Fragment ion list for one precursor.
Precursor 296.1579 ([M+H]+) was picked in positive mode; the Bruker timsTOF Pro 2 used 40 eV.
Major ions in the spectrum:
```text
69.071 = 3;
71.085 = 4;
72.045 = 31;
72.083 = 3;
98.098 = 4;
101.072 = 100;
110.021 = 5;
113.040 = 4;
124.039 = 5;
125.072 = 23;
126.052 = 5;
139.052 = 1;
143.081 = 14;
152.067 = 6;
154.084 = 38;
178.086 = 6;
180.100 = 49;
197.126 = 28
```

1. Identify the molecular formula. C12H20F3N3O2
2. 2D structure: O=C(C)NCC(=O)N1CCN(CC(F)(F)F)CC1(C)C
